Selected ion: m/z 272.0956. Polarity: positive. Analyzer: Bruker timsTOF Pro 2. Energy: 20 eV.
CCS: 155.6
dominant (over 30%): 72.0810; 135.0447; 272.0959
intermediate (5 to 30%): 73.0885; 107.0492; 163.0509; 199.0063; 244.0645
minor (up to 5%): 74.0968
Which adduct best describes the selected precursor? [M+H]+. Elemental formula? C12H17NO4S. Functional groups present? carboxylic acid; sulfonamide; benzene ring. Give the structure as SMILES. C(C)N(CC)S(=O)(=O)c1cc(C(=O)O)ccc1C.
